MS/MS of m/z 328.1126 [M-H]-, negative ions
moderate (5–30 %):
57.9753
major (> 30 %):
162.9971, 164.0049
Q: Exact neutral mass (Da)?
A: 329.1198
Q: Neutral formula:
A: C17H19N3O2S
Q: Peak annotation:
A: 164.0049 C7H4N2OS-; 162.9971 C7H3N2OS-
Q: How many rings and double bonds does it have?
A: 10
Q: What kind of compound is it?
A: Organoheterocyclic compounds / Benzimidazoles
Q: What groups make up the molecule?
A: methoxy; thioether; benzene ring; pyridine; imidazole
Q: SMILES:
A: COc1ccc2nc(SCc3ncc(C)c(OC)c3C)[nH]c2c1
Q: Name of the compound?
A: Ufiprazole
Q: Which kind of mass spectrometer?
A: Orbitrap ID-X
Q: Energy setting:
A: 60% (normalized)
